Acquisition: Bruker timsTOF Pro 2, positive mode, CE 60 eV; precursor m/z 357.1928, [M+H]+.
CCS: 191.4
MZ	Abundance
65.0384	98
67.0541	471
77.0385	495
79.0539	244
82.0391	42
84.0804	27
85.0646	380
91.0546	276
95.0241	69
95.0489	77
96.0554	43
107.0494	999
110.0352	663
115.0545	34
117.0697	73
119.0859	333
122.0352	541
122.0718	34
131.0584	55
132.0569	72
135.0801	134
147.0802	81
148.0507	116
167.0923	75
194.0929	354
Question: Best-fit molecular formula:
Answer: C19H24N4O3
Question: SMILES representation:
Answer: CC1COc2ccccc2CN1C(=O)Nc1cnn(CC2CCCO2)c1
Question: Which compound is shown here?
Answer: 3-methyl-N-{1-[(oxolan-2-yl)methyl]-1H-pyrazol-4-yl}-2,3,4,5-tetrahydro-1,4-benzoxazepine-4-carboxamide
